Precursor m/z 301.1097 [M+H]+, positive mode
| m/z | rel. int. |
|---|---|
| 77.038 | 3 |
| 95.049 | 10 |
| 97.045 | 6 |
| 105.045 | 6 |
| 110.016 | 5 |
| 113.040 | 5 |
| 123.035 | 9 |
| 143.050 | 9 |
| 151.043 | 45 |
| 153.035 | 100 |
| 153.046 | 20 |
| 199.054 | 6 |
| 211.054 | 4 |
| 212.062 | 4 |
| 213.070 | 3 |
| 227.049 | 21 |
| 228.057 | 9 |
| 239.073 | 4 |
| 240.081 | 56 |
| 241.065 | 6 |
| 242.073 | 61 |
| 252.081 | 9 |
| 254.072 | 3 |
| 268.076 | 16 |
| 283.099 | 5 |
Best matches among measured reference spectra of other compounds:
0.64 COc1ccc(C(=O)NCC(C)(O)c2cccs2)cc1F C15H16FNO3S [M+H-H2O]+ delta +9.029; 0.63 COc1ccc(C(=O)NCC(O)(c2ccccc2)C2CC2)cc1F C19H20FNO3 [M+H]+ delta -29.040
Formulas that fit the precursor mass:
C15H13FN4O2 (+0.6 ppm), C17H17ClN2O (-1.7 ppm), C10H14ClFN8 (+3.4 ppm); 19 CHNOPSFCl formulas within 5 ppm
From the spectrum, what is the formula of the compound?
C15H13FN4O2
Observed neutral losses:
H2O (water) to 283.099
Can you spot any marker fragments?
77.038 = phenyl
What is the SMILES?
c1cc(C(=O)Nc2cccn3c(C)nnc23)cc(F)c1OC
What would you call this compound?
3-FLUORO-4-METHOXY-N-{3-METHYL-[1,2,4]TRIAZOLO[4,3-A]PYRIDIN-8-YL}BENZAMIDE
MS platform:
Orbitrap ID-X
Collision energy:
NCE 60
